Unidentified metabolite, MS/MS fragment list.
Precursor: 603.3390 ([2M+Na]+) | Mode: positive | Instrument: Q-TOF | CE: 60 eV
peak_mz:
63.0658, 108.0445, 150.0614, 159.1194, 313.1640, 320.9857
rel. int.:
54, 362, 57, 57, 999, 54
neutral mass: 290.1743
precursor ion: C30H44N8NaO4+
fragments: 313.1640 C15H22N4NaO2+; 108.0445 C6H6NO+
formula: C15H22N4O2
rdbe: 7
groups: amide
smiles: Cn1cccc1C(=O)NC(C)(C)c1noc(C(C)(C)C)n1
name: N-[2-(5-tert-butyl-1,2,4-oxadiazol-3-yl)propan-2-yl]-1-methyl-1H-pyrrole-2-carboxamide
